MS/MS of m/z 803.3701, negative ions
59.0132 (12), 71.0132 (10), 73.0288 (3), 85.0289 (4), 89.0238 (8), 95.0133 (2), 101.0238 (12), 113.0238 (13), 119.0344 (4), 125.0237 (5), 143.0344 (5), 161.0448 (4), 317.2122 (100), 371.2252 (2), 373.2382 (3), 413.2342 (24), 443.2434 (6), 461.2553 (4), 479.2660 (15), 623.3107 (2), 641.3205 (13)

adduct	[M-H]-
formula	C38H60O18
fragments	479.2660 C26H39O8-; 413.2342 C25H33O5-; 317.2122 C20H29O3-; 113.0238 C5H5O3-; 101.0238 C4H5O3-; 89.0238 C3H5O3-; 71.0132 C3H3O2-; 59.0132 C2H3O2-
class	Lipids and lipid-like molecules / Prenol lipids
smiles	C=C1CC23CCC4C(C)(C(=O)O)CCCC4(C)C2CCC1(OC1OC(CO)C(O)C(OC2OC(CO)C(O)C(O)C2O)C1OC1OC(CO)C(O)C(O)C1O)C3
name	Rebaudioside B
instrument	Orbitrap ID-X
collision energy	NCE 45
